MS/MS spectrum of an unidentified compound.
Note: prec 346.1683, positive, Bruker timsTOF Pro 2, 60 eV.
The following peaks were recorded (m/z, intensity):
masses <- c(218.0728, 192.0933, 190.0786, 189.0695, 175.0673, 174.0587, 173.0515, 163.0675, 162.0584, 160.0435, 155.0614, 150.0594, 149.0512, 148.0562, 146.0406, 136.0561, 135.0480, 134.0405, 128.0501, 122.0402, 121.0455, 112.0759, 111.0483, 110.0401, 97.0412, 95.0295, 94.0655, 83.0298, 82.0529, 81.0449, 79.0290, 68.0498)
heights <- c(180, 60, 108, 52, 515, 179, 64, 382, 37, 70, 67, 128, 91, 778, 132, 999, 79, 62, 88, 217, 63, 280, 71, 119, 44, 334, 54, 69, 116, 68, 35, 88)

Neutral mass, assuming [M+H]+: 346.1683 - 1.0073 = 345.1610 Da.
Neutral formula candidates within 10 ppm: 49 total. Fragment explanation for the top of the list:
C15H25FN3O3P -2.1 ppm, 80%
C17H20FN5O2 +2.7 ppm, 99%
C12H18F3N9 -7.8 ppm, 92%
C12H23N7O3S +7.9 ppm, 88%
Record: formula C17H20FN5O2; mass accuracy +2.7 ppm; RDBE 10; chosen by fragment support.
Peak-by-peak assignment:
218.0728 C11H9FN3O+, loss of C6H12N2O
175.0673 C10H8FN2+, loss of C7H13N3O2
174.0587 C10H7FN2+, loss of C7H14N3O2
163.0675 C9H8FN2+, loss of C8H13N3O2
146.0406 C9H5FN+, loss of C8H16N4O2
112.0759 C6H10NO+, loss of C11H11FN4O
95.0295 C6H4F+, loss of C11H17N5O2
With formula C17H20FN5O2, the structure that explains the spectrum is Cc1c(NC(=O)NCCC2CNC(=O)C2)cnn1-c1ccc(F)cc1.
